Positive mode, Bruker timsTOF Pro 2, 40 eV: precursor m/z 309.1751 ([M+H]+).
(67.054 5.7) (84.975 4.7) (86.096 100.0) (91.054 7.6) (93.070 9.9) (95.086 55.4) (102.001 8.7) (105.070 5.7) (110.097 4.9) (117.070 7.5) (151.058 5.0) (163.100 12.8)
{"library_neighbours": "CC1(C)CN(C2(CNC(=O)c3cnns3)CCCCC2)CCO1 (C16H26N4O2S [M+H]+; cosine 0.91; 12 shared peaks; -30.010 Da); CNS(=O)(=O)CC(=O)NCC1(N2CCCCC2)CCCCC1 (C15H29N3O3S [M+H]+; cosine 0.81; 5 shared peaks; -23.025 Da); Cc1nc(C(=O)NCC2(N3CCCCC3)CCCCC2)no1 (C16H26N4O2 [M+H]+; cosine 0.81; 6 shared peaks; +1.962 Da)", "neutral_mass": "308.1671", "candidate_formulas": "C15H24N4OS (+2.4 ppm), C20H21FN2 (-3.4 ppm), C7H20F4N8O (-5.8 ppm), C17H22F2N2O (-7.1 ppm); 22 CHNOPSFCl formulas within 10 ppm", "formula": "C15H24N4OS", "precursor_ion": "C15H25N4OS+", "smiles": "O=C(NCC1(N2CCCCC2)CCCCC1)c1cnns1"}
